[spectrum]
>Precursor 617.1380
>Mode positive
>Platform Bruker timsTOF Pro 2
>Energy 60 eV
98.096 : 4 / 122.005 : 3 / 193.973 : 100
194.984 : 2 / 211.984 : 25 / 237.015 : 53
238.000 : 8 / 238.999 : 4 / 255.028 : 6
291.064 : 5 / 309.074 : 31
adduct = [2M+H]+
formula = C14H16N2O2S2
fragments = 238.000 C10H8NO2S2+; 237.015 C10H9N2OS2+; 193.973 C8H4NOS2+
smiles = CCC1CN(C(=O)c2csc(-c3cccs3)n2)CCO1
name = 2-ethyl-4-[2-(thiophen-2-yl)-1,3-thiazole-4-carbonyl]morpholine
